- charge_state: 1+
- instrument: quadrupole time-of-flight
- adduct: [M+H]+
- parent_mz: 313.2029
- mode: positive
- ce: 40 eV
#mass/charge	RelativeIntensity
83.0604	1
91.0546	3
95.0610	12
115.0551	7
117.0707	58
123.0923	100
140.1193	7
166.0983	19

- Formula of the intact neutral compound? C18H24N4O
- Translate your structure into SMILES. Cc1cc(CC(C)NC(=O)N(C)C2CCc3ccccc32)n[nH]1
